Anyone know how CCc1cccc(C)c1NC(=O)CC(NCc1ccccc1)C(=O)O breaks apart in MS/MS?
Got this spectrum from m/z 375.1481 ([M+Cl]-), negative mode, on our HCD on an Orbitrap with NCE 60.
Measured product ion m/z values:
**Intense (30-100%)** 170.0968, 134.0969, 188.1072
**Moderate (5-30%)** 116.0501, 91.0548, 160.0759, 132.0812, 162.0553
**Faint (0-5%)** 279.1501, 216.1024, 232.0968, 71.0134
